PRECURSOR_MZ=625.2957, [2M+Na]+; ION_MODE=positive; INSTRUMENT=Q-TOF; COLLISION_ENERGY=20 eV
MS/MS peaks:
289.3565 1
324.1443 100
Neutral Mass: 301.1539
Formula: C15H19N5O2
